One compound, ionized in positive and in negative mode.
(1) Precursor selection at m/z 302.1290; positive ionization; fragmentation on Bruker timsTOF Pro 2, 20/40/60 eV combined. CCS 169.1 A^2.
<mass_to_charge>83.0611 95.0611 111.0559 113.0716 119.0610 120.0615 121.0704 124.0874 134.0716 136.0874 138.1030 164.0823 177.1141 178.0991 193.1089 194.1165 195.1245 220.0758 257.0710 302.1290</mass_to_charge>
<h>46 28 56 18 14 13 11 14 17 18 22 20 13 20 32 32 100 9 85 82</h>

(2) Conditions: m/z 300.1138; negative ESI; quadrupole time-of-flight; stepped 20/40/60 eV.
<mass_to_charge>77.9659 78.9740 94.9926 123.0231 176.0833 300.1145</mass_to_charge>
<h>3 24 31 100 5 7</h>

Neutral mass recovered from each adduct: 301.1217 from 302.1290 as [M+H]+, 301.1211 from 300.1138 as [M-H]-.
Question: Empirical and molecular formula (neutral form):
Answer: C11H19N5O3S
Question: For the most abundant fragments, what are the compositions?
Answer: from the [M-H]- precursor, 176.0833 C9H10N3O-, 123.0231 C2H7N2O2S-, 94.9926 H3N2O2S-, 78.9740 HNO2S-
Question: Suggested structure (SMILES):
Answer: CCNS(=O)(=O)NC1CC(=O)N(C)C1c1ccnn1C
